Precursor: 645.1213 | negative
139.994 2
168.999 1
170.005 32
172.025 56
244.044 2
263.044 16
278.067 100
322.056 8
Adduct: [2M-H]-
Formula: C12H15F2NO5S
Fragments: 278.067 C11H14F2NO3S-
Groups: carboxylic acid, methoxy, sulfonamide, benzene ring
Smiles: CCN(CC(F)F)S(=O)(=O)c1ccc(C(=O)O)cc1OC
Instrument: Bruker timsTOF Pro 2
Collision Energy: 60 eV
Ccs: 232.7
